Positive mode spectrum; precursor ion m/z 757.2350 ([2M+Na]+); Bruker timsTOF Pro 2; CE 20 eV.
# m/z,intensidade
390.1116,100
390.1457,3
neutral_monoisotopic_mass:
367.1220
What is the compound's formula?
C21H18FNO4
